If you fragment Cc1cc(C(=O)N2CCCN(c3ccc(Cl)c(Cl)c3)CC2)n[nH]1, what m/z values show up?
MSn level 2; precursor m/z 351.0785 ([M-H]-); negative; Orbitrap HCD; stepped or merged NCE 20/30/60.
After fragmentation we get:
41.9981 30
66.0345 51
81.0454 16
107.0611 8
125.0715 6
150.0668 8
159.9723 4
183.9721 13
185.9877 92
224.9985 24
243.0090 38
351.0777 100
